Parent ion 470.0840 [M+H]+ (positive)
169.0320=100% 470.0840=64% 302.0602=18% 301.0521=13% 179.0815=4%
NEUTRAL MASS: 469.0766
FORMULA: C22H19N3O5S2
FRAGMENTS: 179.0815 C9H11N2O2+, 169.0320 C8H9O2S+
CLASS: Benzimidazoles
SMILES: COc1cc2ncn(-c3cc(OCc4ccccc4S(C)(=O)=O)c(C#N)s3)c2cc1OC
INSTRUMENT: Orbitrap ID-X
COLLISION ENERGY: 20% (normalized)
